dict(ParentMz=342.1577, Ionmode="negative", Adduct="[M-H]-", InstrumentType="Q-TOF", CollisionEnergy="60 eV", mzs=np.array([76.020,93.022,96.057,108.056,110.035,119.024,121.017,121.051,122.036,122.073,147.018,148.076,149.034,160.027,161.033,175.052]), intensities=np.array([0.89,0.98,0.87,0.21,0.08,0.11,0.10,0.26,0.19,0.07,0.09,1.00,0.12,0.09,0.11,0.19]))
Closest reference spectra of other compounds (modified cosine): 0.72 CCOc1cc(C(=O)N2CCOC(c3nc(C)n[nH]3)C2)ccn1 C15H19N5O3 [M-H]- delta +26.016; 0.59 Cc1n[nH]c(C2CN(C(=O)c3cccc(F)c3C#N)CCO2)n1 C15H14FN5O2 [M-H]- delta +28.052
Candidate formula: C17H21N5O3
functional_groups: amide, pyridine, morpholine
Q: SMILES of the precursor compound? Cc1n[nH]c(C2CN(C(=O)c3ccc(OCC4CC4)nc3)CCO2)n1
